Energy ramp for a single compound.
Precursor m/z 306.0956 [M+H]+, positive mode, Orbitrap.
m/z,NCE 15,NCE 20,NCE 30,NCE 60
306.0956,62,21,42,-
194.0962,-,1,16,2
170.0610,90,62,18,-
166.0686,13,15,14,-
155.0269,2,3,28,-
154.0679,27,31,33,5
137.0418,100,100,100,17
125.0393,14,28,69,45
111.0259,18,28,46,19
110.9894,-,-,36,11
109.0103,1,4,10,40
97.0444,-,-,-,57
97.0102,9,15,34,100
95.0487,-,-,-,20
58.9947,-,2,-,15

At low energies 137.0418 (C8H9S+) dominates the spectrum; 97.0102 (C5H5S+) does so at high energies.
- Main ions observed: 170.0610 C8H9FNO2+; 166.0686 C9H12NS+; 154.0679 C8H12NS+; 137.0418 C8H9S+; 125.0393 C7H6FO+; 111.0259 C6H7S+; 109.0103 C6H5S+; 97.0444 C6H6F+
- Formula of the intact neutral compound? C16H16FNO2S
- Assigned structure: O=C(COc1ccccc1F)NCC1(c2cccs2)CC1
